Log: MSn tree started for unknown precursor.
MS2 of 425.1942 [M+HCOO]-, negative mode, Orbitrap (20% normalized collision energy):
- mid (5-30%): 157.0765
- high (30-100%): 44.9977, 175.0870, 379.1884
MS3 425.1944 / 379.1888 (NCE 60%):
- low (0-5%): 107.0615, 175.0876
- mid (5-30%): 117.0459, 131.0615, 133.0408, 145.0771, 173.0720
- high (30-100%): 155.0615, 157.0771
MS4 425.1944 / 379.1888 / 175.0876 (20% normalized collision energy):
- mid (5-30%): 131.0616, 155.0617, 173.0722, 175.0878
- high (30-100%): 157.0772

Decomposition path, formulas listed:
C21H25N6O4-, minus CH2O2 gives C20H23N6O2-, minus C10H12N4O gives C10H11N2O-
From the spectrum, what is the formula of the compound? C20H24N6O2. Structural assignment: c1(N2CCCC2=O)ccccc1NC(=O)NC1CCCN(c2ncccn2)C1.
